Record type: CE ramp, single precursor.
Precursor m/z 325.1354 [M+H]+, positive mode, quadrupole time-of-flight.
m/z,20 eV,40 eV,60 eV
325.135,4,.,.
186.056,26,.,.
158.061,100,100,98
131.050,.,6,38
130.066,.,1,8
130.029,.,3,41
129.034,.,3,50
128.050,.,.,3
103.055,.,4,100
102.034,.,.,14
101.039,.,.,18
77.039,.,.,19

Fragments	186.056 C11H8NO2+; 103.055 C8H7+; 102.034 C7H4N+; 101.039 C8H5+; 77.039 C6H5+
Formula	C19H17FN2O2
Smiles	C=C1c2ccccc2C(=O)N1CC(=O)NCCc1cccc(F)c1
Name	N-[2-(3-fluorophenyl)ethyl]-2-(1-methylidene-3-oxo-2,3-dihydro-1H-isoindol-2-yl)acetamide
